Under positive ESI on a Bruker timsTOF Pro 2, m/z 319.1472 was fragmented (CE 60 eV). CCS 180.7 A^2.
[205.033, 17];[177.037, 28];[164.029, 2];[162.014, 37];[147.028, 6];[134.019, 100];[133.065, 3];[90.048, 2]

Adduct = [M+H]+
Neutral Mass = 318.1402
Candidate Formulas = C17H22N2O2S (-0.9 ppm), C15H16F2N6 (-1.7 ppm), C19H23ClO2 (+4.0 ppm), C11H24F2N2O4S (-8.1 ppm), C20H18N2O2 (+9.7 ppm); 45 CHNOPSFCl formulas within 10 ppm
Formula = C17H22N2O2S
Groups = amide, methoxy, secondary amine, benzene ring, piperidine, thiophene
Smiles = COc1ccc2sc(C(=O)N(C)C3CCNCC3)c(C)c2c1
